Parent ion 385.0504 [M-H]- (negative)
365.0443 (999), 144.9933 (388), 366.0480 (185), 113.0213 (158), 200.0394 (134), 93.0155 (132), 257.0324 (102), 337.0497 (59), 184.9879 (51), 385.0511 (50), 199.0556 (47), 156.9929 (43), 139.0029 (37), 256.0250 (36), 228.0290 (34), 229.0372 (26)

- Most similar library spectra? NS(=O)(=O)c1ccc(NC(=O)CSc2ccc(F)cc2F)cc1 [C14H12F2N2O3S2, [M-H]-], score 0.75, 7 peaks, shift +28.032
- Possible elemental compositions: C16H16F2N2O3S2 (+1.6 ppm), C14H14N2O11 (-5.4 ppm), C16H19ClF4S2 (+6.2 ppm), C9H17F3N2O9S (-7.8 ppm), C13H12F2N6O4S (-8.3 ppm); 218 CHNOPSFCl formulas within 10 ppm
- Proposed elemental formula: C16H16F2N2O3S2
- Identify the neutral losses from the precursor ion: FH (hydrogen fluoride) to 365.0443
- Please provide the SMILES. CN(C)S(=O)(=O)c1cccc(NC(=O)CSc2ccc(F)cc2F)c1
- MS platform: Bruker timsTOF Pro 2
- Energy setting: stepped 20/40/60 eV
- Collision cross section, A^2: 185.4
